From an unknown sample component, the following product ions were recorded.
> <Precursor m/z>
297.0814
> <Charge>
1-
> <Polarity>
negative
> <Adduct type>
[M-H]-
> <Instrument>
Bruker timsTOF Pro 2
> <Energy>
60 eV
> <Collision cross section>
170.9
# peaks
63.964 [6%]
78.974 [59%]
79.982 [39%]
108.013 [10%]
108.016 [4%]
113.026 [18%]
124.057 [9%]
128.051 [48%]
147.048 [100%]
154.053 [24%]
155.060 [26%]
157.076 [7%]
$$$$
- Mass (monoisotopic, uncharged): 298.0900
- Precursor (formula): C12H14FN4O2S-
- Base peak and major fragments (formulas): 108.013 C2H6NO2S-, 79.982 H2NO2S-, 78.974 HNO2S-
- Peak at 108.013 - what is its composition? C2H6NO2S-
- Assign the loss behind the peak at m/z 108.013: C10H8FN3
- Neutral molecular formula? C12H15FN4O2S
- Equivalents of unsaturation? 7
- Groups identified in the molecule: sulfonamide, benzene ring, aryl fluoride
- Putative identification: N-{[1-(2-fluoro-6-methylphenyl)-1H-1,2,3-triazol-4-yl]methyl}ethane-1-sulfonamide
- Any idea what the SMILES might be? CCS(=O)(=O)NCc1cn(-c2c(C)cccc2F)nn1
